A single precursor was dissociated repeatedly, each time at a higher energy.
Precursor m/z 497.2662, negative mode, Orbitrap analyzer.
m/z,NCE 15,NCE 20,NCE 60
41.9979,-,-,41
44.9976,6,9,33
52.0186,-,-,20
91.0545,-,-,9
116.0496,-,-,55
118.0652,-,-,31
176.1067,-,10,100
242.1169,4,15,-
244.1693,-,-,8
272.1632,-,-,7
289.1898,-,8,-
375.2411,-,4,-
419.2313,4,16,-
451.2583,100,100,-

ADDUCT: [M+HCOO]-
FRAGMENTS: 451.2583 C27H35N2O4-, 52.0186 C3H2N-, 44.9976 CHO2-, 41.9979 CNO-
FORMULA: C27H36N2O4
SMILES: COC(=O)C(Cc1ccccc1)NC(=O)C(CC(C)C)NC(=O)c1ccc(C(C)(C)C)cc1
